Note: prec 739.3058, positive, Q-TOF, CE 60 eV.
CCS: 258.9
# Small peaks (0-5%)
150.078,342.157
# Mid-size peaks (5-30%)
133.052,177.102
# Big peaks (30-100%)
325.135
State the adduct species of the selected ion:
[2M+H]+
Elemental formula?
C20H20FN3O3
What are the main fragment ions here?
325.135 C19H18FN2O2+; 177.102 C10H13N2O+
Elucidated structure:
O=C1C(Nc2ccc(CC(N)=O)cc2)CC(=O)N1CCc1ccc(F)cc1
